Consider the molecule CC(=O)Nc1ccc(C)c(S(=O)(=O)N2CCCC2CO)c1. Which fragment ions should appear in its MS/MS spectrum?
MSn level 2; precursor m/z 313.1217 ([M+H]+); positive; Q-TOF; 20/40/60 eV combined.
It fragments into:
70.0653 : 0.149 [C4H8N+], 77.0387 : 0.231 [C6H5+], 79.0544 : 0.256, 84.0808 : 0.199 [C5H10N+], 98.0603 : 0.189 [C5H8NO+], 106.0655 : 1.000 [C7H8N+], 107.0495 : 0.110, 148.0764 : 0.679 [C9H10NO+], 180.0484 : 0.110 [C9H10NOS+], 241.0648 : 0.346 [C10H13N2O3S+], 295.1116 : 0.540 [C14H19N2O3S+], 313.1220 : 0.193 [C14H21N2O4S+]
